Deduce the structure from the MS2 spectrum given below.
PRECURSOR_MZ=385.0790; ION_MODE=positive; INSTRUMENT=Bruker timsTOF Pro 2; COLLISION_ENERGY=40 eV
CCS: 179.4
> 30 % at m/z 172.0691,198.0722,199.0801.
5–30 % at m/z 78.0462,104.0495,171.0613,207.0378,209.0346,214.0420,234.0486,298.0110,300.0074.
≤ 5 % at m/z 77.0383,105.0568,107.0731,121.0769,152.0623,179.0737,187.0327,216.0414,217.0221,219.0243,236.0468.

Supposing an [M+H]+ ion, M works out to 385.0790 - 1.0073 = 384.0717 Da.
Formula: C17H18ClFN2O3S, +1.7 ppm, RDBE 9 (one of 202 candidates at 10 ppm).
My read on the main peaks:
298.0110 C13H10ClFNO2S+, loss of C4H9NO
107.0731 C7H9N+, loss of C10H10ClFNO3S
104.0495 C7H6N+, loss of C10H13ClFNO3S
78.0462 C6H6+, loss of C11H13ClFN2O3S
Cleaved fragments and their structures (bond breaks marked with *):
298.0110 *Cc1cccc(NS(=O)(=O)c2cccc(Cl)c2F)c1
107.0731 *Cc1cccc(N*)c1
104.0495 *Cc1cccc(N*)c1
78.0462 *c1cccc(*)c1
Compound: CCN(Cc1cccc(NS(=O)(=O)c2cccc(Cl)c2F)c1)C(C)=O; Formula: C17H18ClFN2O3S
